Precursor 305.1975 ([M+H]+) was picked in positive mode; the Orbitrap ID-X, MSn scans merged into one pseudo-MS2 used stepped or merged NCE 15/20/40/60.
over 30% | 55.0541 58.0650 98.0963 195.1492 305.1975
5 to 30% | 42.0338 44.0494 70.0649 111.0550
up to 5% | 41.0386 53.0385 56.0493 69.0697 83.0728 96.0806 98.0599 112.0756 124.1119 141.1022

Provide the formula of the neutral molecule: C16H24N4O2. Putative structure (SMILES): Cc1cnc(OC2CCN(CC3CC(=O)N(C)C3)CC2)nc1.
